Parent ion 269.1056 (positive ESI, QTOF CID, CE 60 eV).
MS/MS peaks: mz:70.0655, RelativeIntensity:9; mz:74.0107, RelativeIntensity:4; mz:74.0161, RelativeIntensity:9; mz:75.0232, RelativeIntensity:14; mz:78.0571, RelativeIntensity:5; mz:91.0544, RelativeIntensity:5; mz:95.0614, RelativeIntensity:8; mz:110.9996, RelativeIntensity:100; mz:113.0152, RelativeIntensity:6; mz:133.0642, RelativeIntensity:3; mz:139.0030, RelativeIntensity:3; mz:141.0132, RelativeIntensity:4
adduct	[M+H]+
formula	C13H17ClN2O2
fragments	110.9996 C6H4Cl+; 75.0232 C6H3+; 74.0161 C6H2+
smiles	c1cc(Cl)cc(OCCC(=O)N2CCC(N)C2)c1
name	1-[(3R)-3-aminopyrrolidin-1-yl]-3-(3-chlorophenoxy)propan-1-one
